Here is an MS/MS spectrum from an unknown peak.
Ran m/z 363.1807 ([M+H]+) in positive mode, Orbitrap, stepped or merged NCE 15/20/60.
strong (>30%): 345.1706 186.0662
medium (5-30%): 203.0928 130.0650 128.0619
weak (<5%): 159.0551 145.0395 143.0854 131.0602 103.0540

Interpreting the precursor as [M+H]+ gives M = 363.1807 - 1.0073, i.e. 362.1734 Da.
Tolerance 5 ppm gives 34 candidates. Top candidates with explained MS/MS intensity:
C21H22N4O2 -2.4 ppm, 100%
C12H24FN8O2P -2.7 ppm, 97%
C13H24ClFN8O -3.1 ppm, 88%
Looks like C21H22N4O2 is the answer: fragments fit, -2.4 ppm, RDBE 13.
The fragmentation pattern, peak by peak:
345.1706 C21H21N4O+, loss of water (H2O)
203.0928 C10H11N4O+, loss of C11H12O
186.0662 C10H8N3O+, loss of C11H15NO
159.0551 C9H7N2O+, loss of C12H16N2O
143.0854 C11H11+, loss of C10H12N4O2
130.0650 C9H8N+, loss of C12H15N3O2
128.0619 C10H8+, loss of C11H15N4O2
103.0540 C8H7+, loss of C13H16N4O2
Parts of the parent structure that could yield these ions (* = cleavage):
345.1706 *C(c1ccccc1)C1(CNC(=O)c2cn(C)nc2-c2cccnc2)CC1
203.0928 *NC(=O)c1cn(C)nc1-c1cccnc1
186.0662 *C(=O)c1cn(C)nc1-c1cccnc1
143.0854 *CC1(C(*)c2ccccc2)CC1
Hence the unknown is Cn1cc(C(=O)NCC2(C(O)c3ccccc3)CC2)c(-c2cccnc2)n1, corresponding to C21H22N4O2.
Without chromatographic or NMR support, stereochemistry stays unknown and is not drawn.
